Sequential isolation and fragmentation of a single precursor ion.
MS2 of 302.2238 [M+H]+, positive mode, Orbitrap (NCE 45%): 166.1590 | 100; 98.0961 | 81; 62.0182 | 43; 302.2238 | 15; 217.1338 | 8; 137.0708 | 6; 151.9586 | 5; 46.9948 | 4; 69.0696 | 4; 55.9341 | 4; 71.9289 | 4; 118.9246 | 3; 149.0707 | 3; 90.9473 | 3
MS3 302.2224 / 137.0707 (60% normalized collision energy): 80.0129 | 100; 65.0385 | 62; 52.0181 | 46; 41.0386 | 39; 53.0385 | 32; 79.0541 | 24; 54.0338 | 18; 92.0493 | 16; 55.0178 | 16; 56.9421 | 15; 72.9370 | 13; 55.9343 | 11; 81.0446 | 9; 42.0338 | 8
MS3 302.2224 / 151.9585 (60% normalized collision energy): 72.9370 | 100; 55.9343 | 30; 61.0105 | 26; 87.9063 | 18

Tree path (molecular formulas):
C18H28N3O+, minus C11H19N gives C7H9N2O+
- What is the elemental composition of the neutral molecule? C18H27N3O
- Suggested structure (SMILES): O=c1ccc(C2CC2)nn1CC1CCN(C2CCCC2)CC1
